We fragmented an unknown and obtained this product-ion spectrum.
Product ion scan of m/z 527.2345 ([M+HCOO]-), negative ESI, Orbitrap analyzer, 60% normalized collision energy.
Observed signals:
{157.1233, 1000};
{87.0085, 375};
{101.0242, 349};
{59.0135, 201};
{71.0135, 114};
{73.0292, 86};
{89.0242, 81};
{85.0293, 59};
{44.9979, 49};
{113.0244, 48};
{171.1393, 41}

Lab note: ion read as [M+HCOO]-, so M = 527.2345 - 44.9982 = 482.2363 Da.
The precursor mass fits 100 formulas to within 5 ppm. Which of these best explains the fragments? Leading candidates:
C21H38O12 -0.1 ppm, 100%
C15H31FN10O7 +0.4 ppm, 100%
C34H30N2O +1.0 ppm, 100%
C27H40Cl2O3 +1.8 ppm, 100%
C22H42O7S2 -1.9 ppm, 100%
Candidate C21H38O12 preferred (-0.1 ppm, RDBE 3); candidates such as C34H30N2O achieve the same coverage only with more heteroatom kinds.
Fragment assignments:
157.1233 C9H17O2-, loss of C13H22O12; fatty acyl carboxylate 9:0
101.0242 C4H5O3-, loss of C18H34O11
89.0242 C3H5O3-, loss of C19H34O11
87.0085 C3H3O3-, loss of C19H36O11
73.0292 C3H5O2-, loss of C19H34O12
71.0135 C3H3O2-, loss of C19H36O12
59.0135 C2H3O2-, loss of C20H36O12; acetate or sugar cross-ring ion
Annotation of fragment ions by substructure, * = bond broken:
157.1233 *OC(=O)CCCCCC(C)C
Final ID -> CC(C)CCCCCC(=O)OCC1OC(OC2OC(CO)C(O)C(O)C2O)C(O)C(O)C1O | C21H38O12
